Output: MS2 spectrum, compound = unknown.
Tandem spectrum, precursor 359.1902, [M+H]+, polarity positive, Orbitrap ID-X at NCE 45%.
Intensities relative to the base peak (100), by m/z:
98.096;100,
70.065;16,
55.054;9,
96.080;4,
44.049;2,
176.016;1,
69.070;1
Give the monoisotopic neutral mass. 358.1827
Identify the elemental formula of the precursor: C19H27N4OS+
Which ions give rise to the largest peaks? 98.096 C6H12N+; 96.080 C6H10N+; 70.065 C4H8N+; 55.054 C4H7+
Ion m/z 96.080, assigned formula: C6H10N+
m/z 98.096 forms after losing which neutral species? C13H15N3OS
Which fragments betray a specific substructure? 70.065 = pyrrolinium (proline/pyrrolidine immonium)
Based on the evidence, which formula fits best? C19H26N4OS
Degree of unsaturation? 9
What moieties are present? amide; tertiary amine; benzene ring; piperidine; pyrrolidine; thiazole
Tentative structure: c12cc(C(=O)NC3CCN(C4CCN(C)CC4)C3)ccc1nc(C)s2
